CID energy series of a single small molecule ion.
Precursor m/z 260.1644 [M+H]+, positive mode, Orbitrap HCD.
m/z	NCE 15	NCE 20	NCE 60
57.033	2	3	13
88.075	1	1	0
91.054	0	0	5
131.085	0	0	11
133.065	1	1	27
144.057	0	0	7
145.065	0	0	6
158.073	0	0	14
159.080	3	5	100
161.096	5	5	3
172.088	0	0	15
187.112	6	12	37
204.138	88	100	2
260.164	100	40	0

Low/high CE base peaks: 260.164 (C16H22NO2+) / 159.080 (C11H11O+).
Question: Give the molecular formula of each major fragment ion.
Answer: 204.138 C13H18NO+; 187.112 C13H15O+; 172.088 C12H12O+; 159.080 C11H11O+; 158.073 C11H10O+; 133.065 C9H9O+; 131.085 C10H11+; 57.033 C3H5O+
Question: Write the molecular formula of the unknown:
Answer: C16H21NO2
Question: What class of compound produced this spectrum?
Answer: Benzenoids / Indanes
Question: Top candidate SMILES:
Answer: c12ccc3c(c1C(CCNC(=O)CC)CC2)CCO3
Question: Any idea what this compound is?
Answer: Ramelteon
